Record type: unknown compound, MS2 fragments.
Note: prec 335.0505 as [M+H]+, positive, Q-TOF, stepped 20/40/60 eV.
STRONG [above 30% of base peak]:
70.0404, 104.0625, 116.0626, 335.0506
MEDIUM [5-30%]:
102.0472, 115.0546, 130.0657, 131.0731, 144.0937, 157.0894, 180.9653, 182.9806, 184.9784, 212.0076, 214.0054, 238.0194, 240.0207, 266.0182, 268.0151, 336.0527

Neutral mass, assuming [M+H]+: 335.0505 - 1.0073 = 334.0432 Da.
Elemental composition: C14H15BrN4O, +0.9 ppm, RDBE 9.
Key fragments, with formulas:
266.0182 C12H13BrNO+, loss of C2H3N3
212.0076 C9H11BrN+, loss of C5H5N3O
182.9806 C8H8Br+, loss of C6H8N4O
180.9653 C8H6Br+, loss of C6H10N4O
116.0626 C9H8+, loss of C5H8BrN4O
115.0546 C9H7+, loss of C5H9BrN4O
70.0404 C2H4N3+, loss of C12H12BrNO
This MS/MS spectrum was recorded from CC(C(=O)NC1(c2ccc(Br)cc2)CC1)n1cncn1, which has the formula C14H15BrN4O.
